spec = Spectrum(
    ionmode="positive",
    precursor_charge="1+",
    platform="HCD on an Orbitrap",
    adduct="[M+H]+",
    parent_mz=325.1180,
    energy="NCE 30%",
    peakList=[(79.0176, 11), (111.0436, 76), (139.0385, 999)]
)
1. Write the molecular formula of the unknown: C18H16N2O4
2. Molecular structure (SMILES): COC(=O)c1ccc(Cn2cnc(-c3ccc(C)cc3)cc2=O)o1
